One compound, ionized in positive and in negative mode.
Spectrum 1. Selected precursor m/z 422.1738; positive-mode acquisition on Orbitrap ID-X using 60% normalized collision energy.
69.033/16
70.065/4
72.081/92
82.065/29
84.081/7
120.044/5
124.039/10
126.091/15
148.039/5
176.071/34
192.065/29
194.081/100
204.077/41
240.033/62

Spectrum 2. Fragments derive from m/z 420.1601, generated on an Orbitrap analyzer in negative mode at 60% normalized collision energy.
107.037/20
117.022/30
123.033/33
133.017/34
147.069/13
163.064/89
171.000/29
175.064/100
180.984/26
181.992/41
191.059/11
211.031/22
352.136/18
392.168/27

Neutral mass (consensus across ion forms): 421.1665 from 422.1738 as [M+H]+; 421.1674 from 420.1601 as [M-H]-
1. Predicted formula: C20H27N3O5S
2. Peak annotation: from the [M+H]+ precursor, 240.033 C10H10NO4S+; 176.071 C10H10NO2+; 82.065 C5H8N+; 72.081 C4H10N+; 69.033 C4H5O+
3. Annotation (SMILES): CCC1Oc2ccc(S(=O)(=O)N3CCC(C(=O)N4CCCC4)CC3)cc2NC1=O
4. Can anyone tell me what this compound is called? 2-ETHYL-6-{[4-(PYRROLIDINE-1-CARBONYL)PIPERIDIN-1-YL]SULFONYL}-3,4-DIHYDRO-2H-1,4-BENZOXAZIN-3-ONE
